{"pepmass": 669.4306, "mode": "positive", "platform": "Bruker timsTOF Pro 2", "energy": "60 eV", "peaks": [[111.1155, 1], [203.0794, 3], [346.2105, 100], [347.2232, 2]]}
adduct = [2M+Na]+
formula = C17H29N3O3
fragments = 346.2105 C17H29N3NaO3+
groups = lactam, urea
smiles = CC1(C)CC(NC(=O)NC23CCCCC2NC(=O)C3)C(C)(C)O1
name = rac-1-[(3aR,7aS)-2-oxo-octahydro-1H-indol-3a-yl]-3-(2,2,5,5-tetramethyloxolan-3-yl)urea
